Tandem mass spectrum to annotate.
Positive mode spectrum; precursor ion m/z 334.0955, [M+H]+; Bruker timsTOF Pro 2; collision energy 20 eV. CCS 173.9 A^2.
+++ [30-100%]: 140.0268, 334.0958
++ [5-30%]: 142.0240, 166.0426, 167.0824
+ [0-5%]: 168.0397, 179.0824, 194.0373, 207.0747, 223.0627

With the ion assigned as [M+H]+, the free molecule has mass 334.0955 - 1.0073 = 333.0882.
Accurate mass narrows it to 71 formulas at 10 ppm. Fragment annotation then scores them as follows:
C16H16ClN3O3 +0.6 ppm, 100%
C11H13F2N5O5 -0.8 ppm, 100%
C15H16N3O4P +1.1 ppm, 100%
C14H12FN5O4 +2.7 ppm, 100%
C16H16ClN3O3 or C11H13F2N5O5? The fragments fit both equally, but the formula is C16H16ClN3O3 (+0.6 ppm, RDBE 10).
Key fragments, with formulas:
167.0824 C8H11N2O2+, loss of C8H6ClNO
166.0426 C9H9ClN+, loss of C7H8N2O3
140.0268 C7H7ClN+, loss of C9H10N2O3
The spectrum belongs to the C16H16ClN3O3 compound Cc1cc(C(=O)N(C)C2CCN(c3ccccc3Cl)C2=O)on1.
